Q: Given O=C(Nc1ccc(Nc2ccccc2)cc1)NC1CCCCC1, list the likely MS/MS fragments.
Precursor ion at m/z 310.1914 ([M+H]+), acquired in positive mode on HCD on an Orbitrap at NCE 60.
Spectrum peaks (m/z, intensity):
55.054:4 83.085:2 91.054:4 92.049:2 93.057:7 95.049:3 121.064:100 134.047:2 168.081:3 183.092:8 211.087:5
